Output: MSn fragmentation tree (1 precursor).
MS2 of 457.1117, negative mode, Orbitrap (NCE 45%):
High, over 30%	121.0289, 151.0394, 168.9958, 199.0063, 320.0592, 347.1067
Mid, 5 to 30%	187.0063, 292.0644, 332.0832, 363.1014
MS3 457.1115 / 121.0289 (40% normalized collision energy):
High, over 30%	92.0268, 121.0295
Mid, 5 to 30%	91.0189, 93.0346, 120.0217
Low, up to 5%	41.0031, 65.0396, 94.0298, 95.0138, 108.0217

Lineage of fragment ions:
C19H25N2O7S2-, minus C12H20N2O5S2 gives C7H5O2-
Note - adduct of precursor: [M-H]-. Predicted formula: C19H26N2O7S2. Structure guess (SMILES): COc1ccc(OC)c(S(=O)(=O)Nc2cc(S(=O)(=O)N(CC)CC)ccc2OC)c1.
